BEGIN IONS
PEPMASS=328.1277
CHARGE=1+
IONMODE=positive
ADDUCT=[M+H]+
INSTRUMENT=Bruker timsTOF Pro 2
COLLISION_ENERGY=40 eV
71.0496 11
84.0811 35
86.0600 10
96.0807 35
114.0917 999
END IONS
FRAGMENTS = 114.0917 C6H12NO+, 96.0807 C6H10N+, 84.0811 C5H10N+
FORMULA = C15H16F3N3O2
RDBE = 8
SMILES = C1CCC(O)CN1Cc1nc(-c2ccc(C(F)(F)F)cc2)no1
